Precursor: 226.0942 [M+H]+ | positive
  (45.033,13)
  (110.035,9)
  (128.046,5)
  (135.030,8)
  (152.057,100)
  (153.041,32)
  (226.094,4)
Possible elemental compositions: C8H11N5O3 (+3.3 ppm), C6H13F2N5S (+4.2 ppm), C7H16ClN3O3 (-4.9 ppm); 4 CHNOPSFCl formulas within 5 ppm. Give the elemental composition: C8H11N5O3. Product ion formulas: 152.057 C5H6N5O+, 135.030 C5H3N4O+, 45.033 C2H5O+. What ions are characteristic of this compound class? 152.057 = protonated guanine. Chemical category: Purines and purine derivatives. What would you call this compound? acyclovir. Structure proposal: c12ncn(COCCO)c1[nH]c(N)nc2=O. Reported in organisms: Epicoccum nigrum. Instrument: Orbitrap ID-X. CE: merged NCE 15/20/60.
